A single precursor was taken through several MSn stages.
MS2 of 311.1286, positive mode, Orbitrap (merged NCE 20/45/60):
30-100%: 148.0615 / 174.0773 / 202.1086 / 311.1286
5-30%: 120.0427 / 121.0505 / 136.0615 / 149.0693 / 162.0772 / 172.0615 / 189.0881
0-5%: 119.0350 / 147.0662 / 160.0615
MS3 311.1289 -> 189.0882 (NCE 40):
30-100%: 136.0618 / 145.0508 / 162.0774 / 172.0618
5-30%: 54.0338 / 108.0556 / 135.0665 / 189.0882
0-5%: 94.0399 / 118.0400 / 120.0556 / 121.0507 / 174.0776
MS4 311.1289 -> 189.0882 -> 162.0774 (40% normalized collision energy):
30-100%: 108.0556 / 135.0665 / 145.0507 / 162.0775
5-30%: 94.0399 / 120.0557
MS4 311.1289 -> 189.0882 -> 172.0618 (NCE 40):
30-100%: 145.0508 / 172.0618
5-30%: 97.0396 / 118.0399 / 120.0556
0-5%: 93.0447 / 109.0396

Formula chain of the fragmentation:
C12H19N6O2S+ -(C4H10O2S)-> C8H9N6+ -(CHN)-> C7H8N5+
C12H19N6O2S+ -(C4H10O2S)-> C8H9N6+ -(H3N)-> C8H6N5+
ADDUCT: [M+H]+
FORMULA: C12H18N6O2S
SMILES: CCS(=O)(=O)NC1CCN(c2ncnc3nc[nH]c23)CC1
